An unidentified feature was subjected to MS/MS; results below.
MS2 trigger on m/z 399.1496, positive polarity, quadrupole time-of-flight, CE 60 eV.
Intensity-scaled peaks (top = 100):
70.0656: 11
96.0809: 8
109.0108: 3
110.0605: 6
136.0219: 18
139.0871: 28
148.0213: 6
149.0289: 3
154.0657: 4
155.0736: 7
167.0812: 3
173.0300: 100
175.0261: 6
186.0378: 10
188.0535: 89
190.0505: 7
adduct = [M+H]+
fragments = 188.0535 C11H10NS+, 173.0300 C10H7NS+, 139.0871 C7H11N2O+, 136.0219 C7H6NS+, 70.0656 C4H8N+
formula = C20H22N4O3S
groups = amide; imide; urea; benzene ring; pyrrolidine; thiazole
smiles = O=C1NC2(CCCC2)C(=O)N1CC(=O)N1CCCC1c1nc2ccccc2s1
